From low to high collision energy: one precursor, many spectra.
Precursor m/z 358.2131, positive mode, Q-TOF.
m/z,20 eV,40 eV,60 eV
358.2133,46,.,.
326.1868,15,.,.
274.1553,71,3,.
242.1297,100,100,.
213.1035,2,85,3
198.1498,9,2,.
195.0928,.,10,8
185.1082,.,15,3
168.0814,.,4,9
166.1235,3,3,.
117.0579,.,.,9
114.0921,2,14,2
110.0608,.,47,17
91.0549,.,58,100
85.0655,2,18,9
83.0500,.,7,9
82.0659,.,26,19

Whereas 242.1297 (C14H16N3O+) is the most intense fragment under gentle conditions, 91.0549 (C7H7+) prevails under harsh ones.
How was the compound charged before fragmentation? [M+H]+
Provide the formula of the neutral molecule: C20H27N3O3
Assigned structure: C1CC(OC)(c2nc(Cc3ccccc3)no2)CCN1C(=O)C(C)CC
